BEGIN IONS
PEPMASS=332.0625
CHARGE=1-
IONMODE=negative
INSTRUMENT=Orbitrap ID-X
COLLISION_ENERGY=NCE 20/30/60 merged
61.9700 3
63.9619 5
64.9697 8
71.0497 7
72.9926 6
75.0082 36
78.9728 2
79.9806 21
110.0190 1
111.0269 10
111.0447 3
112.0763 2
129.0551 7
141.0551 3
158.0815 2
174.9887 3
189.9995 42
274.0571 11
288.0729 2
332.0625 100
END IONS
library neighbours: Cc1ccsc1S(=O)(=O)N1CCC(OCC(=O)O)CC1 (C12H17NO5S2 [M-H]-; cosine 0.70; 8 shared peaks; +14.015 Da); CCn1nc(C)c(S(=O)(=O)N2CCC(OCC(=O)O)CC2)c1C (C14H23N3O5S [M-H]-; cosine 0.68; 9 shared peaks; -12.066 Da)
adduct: [M-H]-
formula: C13H19NO5S2
smiles: O=S(=O)(c1cc(C)sc1C)N1CCC(OCC(=O)O)CC1
